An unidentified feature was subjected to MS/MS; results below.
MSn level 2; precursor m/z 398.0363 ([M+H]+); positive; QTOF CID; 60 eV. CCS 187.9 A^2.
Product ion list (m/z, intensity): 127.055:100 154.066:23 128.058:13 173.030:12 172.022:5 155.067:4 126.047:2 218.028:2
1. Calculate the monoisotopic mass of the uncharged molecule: 397.0288
2. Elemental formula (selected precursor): C19H13ClN3O3S+
3. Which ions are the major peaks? 173.030 C10H7NS+; 172.022 C10H6NS+; 154.066 C11H8N+; 127.055 C10H7+
4. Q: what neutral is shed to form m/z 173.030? C9H6ClN2O3
5. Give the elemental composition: C19H12ClN3O3S
6. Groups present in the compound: aniline nitrogen, sulfonamide, benzene ring, aryl chloride
7. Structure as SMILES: O=S1(=O)c2cccc3cccc(c23)N1Cc1nc(-c2ccc(Cl)cc2)no1
